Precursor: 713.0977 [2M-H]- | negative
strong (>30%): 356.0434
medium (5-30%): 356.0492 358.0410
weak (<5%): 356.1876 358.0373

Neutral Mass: 357.0516
Formula: C17H12ClN3O4
Instrument: Bruker timsTOF Pro 2
Collision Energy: 20 eV
Ccs: 251.6
